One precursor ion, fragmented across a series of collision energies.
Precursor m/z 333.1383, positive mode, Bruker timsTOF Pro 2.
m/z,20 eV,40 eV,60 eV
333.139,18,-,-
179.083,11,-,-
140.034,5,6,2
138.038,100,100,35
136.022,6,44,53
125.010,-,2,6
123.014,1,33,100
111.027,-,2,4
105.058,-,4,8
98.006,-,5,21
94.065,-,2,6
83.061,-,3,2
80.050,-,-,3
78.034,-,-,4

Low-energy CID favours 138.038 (C7H8NS+), whereas high-energy CID favours 123.014 (C6H5NS+).
Adduct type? [M+H]+
Label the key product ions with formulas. 179.083 C9H11N2O2+, 138.038 C7H8NS+, 136.022 C7H6NS+, 123.014 C6H5NS+, 98.006 C4H4NS+
Candidate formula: C16H20N4O2S
Assigned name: N-[cyclopropyl(1,3-thiazol-2-yl)methyl]-4-(3-cyclopropyl-1,2,4-oxadiazol-5-yl)butanamide
Connectivity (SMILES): O=C(CCCc1nc(C2CC2)no1)NC(c1nccs1)C1CC1
